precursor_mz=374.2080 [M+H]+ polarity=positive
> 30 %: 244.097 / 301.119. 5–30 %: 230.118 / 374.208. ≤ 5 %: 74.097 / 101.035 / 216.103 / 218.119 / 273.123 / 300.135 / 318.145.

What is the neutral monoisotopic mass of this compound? 373.2002. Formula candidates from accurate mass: C20H27N3O4 (+1.5 ppm), C17H34ClF2NOS (-2.8 ppm), C12H28FN5O7 (+9.2 ppm); 54 CHNOPSFCl formulas within 10 ppm. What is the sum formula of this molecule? C20H27N3O4. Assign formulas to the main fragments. 301.119 C16H17N2O4+; 244.097 C14H14NO3+; 230.118 C14H16NO2+. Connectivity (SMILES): CCOc1cc2c(c3[nH]c(C(=O)NCC(=O)NC(C)(C)C)cc13)OC(C)C2. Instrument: Bruker timsTOF Pro 2. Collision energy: 20 eV. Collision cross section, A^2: 204.9.
